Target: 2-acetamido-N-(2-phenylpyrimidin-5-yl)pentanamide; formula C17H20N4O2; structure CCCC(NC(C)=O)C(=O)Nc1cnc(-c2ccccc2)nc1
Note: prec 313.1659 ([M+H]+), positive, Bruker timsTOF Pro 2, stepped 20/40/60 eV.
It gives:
m/z 172.0879 intensiteit 1.00 C10H10N3+; m/z 313.1664 intensiteit 0.26 C17H21N4O2+;
m/z 145.0769 intensiteit 0.20; m/z 114.0922 intensiteit 0.15 C6H12NO+;
m/z 198.0671 intensiteit 0.14 C11H8N3O+; m/z 271.1565 intensiteit 0.08 C15H19N4O+;
m/z 226.1348 intensiteit 0.08 C14H16N3+; m/z 104.0505 intensiteit 0.06 C7H6N+
Collision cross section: 181.6
